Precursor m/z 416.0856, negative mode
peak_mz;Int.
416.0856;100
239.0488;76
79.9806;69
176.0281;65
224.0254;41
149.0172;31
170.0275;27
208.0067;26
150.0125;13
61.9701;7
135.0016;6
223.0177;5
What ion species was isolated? [M-H]-
Give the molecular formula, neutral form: C18H19N5O3S2
Can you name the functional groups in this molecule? amide; sulfonamide; benzene ring; piperazine; thiophene; pyrimidine
Propose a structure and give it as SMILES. Cc1ccc(S(N)(=O)=O)cc1C(=O)N1CCN(c2ncnc3sccc23)CC1
MS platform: Orbitrap ID-X
Collision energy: merged NCE 20/45/60
